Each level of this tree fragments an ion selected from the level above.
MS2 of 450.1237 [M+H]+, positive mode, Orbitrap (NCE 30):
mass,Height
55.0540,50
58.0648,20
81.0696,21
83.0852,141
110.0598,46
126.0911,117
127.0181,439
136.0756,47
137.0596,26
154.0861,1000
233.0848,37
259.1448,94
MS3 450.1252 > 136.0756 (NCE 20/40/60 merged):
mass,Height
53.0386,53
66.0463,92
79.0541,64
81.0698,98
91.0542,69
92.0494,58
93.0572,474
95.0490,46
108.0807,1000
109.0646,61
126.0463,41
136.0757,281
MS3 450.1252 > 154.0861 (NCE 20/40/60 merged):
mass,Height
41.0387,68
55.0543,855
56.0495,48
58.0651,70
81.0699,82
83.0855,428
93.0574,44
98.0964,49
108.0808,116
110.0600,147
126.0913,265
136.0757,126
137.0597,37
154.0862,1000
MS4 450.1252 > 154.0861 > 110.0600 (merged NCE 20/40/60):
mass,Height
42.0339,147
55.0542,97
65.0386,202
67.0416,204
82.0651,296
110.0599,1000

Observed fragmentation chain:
C21H25ClN3O4S+ -(C13H15ClN2O3S)-> C8H10NO+
C21H25ClN3O4S+ -(C13H13ClN2O2S)-> C8H12NO2+ -(C2H4O)-> C6H8NO+
{"formula": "C21H24ClN3O4S", "smiles": "CCC1CC(C(=O)Nc2ccc(C)c(S(=O)(=O)Nc3ccc(Cl)cc3)c2)CC(=O)N1"}
